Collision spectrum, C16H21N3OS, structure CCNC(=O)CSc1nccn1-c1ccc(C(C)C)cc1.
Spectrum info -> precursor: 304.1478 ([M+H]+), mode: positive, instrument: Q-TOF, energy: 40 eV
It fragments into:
mz,intensity
117.057,3
130.066,24
156.069,5
172.113,11
175.033,30
188.041,3
189.049,100
191.046,6
203.064,2
217.080,7
231.096,7
259.091,24
Collision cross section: 177.3
